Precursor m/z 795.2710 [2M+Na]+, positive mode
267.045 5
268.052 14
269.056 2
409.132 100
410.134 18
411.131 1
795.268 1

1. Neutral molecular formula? C19H22N4O3S
2. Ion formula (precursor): C38H44N8NaO6S2+
3. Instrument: Bruker timsTOF Pro 2
4. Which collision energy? stepped 20/40/60 eV
5. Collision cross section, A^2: 274.9
